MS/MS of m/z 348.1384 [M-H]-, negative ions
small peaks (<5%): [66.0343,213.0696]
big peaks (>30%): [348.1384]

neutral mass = 349.1460
formula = C17H23N3O3S
smiles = COC(=O)c1nc(NC(=O)CCCn2cccc2)sc1CC(C)C
name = methyl 5-isobutyl-2-{[4-(1H-pyrrol-1-yl)butanoyl]amino}-1,3-thiazole-4-carboxylate
instrument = Orbitrap ID-X
collision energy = 20% (normalized)
